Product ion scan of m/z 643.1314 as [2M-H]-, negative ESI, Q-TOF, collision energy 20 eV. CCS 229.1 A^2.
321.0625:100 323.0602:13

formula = C13H14ClF3N2O2
fragments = 321.0625 C13H13ClF3N2O2-
